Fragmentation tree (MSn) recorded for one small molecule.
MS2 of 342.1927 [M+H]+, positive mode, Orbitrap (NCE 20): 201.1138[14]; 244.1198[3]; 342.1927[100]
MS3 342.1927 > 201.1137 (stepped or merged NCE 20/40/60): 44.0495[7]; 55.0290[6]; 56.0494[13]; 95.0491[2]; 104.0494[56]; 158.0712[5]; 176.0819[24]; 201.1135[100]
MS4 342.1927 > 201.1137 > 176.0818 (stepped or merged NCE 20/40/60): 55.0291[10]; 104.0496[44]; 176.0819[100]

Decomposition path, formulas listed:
C18H24N5O2+ -(C7H11NO2)-> C11H13N4+
Q: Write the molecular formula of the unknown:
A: C18H23N5O2
Q: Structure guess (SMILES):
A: O=C(NC1CCC(O)CC1)N1CCn2c(nnc2-c2ccccc2)C1
